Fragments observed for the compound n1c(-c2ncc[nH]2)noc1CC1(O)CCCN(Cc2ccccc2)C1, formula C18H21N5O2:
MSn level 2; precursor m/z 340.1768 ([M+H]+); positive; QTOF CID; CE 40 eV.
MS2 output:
            mz  intensity [%]            Ion
============================================
       91.0547          100.0          C7H7+
       96.0814            4.0        C6H10N+
      109.0513            6.8        C4H5N4+
      151.0618            2.5       C6H7N4O+
      172.1128            2.5       C12H14N+
      186.1283           10.2       C13H16N+
      190.1235            3.0      C12H16NO+
CCS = 178.1
